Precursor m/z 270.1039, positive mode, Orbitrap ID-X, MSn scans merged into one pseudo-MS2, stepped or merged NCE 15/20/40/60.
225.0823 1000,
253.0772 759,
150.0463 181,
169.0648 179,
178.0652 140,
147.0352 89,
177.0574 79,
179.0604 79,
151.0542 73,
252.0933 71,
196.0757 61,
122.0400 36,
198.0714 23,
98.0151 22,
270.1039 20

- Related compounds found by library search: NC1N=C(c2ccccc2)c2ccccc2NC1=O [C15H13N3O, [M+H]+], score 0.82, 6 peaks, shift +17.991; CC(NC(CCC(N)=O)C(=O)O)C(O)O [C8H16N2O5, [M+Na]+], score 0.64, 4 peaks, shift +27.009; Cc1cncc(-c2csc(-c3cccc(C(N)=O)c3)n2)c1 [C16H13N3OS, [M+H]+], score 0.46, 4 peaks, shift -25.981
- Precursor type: [M+H]+
- Neutral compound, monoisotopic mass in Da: 269.0964
- Formula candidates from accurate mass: C15H12FN3O (+0.7 ppm), C8H20N3O3PS (+1.2 ppm), C17H16ClN (-1.9 ppm), C7H16FN5O3S (+3.1 ppm), C12H13F2N3O2 (-3.6 ppm); 8 CHNOPSFCl formulas within 5 ppm
- Formula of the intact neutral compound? C15H12FN3O
- Ion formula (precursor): C15H13FN3O+
- SMILES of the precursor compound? NC1N=C(c2ccccc2)c2cccc(F)c2NC1=O
